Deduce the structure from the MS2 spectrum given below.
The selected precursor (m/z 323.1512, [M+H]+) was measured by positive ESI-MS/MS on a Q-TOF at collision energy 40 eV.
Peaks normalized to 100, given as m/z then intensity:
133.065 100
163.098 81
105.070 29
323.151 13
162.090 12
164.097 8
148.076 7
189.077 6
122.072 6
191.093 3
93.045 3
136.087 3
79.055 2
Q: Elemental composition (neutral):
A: C18H18N4O2
Q: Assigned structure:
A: Cc1nn(C)c2ncc(NC(=O)C3CCc4cccc(O)c43)cc12
